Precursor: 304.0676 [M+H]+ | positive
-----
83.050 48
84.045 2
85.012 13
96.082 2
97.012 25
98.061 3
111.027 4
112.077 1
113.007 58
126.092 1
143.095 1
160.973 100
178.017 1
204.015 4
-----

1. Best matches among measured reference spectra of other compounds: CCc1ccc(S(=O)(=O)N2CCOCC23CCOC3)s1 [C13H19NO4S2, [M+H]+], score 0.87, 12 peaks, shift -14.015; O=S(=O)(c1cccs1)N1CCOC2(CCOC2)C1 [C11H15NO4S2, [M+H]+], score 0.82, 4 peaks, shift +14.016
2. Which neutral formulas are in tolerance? C11H15FN3O2PS (-1.1 ppm), C12H17NO4S2 (+1.4 ppm), C13H13N5S2 (-3.0 ppm), C13H10FN5OS (+4.3 ppm), C11H12F2N3O3P (+6.2 ppm); 53 CHNOPSFCl formulas within 10 ppm
3. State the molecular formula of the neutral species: C12H17NO4S2
4. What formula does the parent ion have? C12H18NO4S2+
5. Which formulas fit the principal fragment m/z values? 204.015 C7H10NO2S2+; 160.973 C5H5O2S2+; 97.012 C5H5S+; 85.012 C4H5S+; 83.050 C5H7O+
6. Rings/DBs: 5
7. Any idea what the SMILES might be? Cc1csc(S(=O)(=O)N2CCOCC23CCOC3)c1
8. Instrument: Bruker timsTOF Pro 2
9. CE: 40 eV
10. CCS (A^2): 158.7
